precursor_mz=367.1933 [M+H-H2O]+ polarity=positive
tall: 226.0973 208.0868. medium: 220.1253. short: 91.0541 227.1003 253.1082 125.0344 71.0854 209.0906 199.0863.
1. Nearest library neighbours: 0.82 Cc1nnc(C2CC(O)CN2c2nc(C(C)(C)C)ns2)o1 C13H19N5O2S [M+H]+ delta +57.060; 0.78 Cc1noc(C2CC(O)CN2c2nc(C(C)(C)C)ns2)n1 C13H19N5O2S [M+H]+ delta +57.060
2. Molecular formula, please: C19H25BN4O4
3. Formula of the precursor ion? C19H24BN4O3+
4. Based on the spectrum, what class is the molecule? Organic acids and derivatives > Carboxylic acids and derivatives > Amino acids, peptides, and analogues
5. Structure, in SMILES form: CC(C)CC(NC(=O)C(Cc1ccccc1)NC(=O)c1cnccn1)B(O)O
6. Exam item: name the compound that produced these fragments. Bortezomib
7. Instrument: Orbitrap ID-X
8. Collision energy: 30% (normalized)
